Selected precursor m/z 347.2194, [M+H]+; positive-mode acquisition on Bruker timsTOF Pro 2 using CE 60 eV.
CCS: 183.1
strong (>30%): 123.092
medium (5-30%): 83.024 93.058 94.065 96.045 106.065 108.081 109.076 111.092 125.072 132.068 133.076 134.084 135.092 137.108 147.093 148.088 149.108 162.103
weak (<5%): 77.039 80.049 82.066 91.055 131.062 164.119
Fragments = 162.103 C9H12N3+; 149.108 C9H13N2+; 147.093 C9H11N2+; 123.092 C7H11N2+; 83.024 C3H3N2O+
Formula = C17H26N6O2
Groups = lactam, secondary amine, pyrazole
Smiles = O=C1CC(NCCCc2nc(C)no2)C(c2c(C)nn(C)c2C)N1C
